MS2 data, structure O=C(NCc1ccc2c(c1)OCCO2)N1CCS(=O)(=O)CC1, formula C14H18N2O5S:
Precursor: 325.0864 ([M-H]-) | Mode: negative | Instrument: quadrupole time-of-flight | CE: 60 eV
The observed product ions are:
63.9627/1.00 <O2S->
79.9578/0.08 <O3S->
109.0305/0.09 <C6H5O2->
109.0325/0.06 <C3H9O2S->
135.0435/0.37 <C8H7O2->
183.0111/0.08
CCS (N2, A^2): 178.5
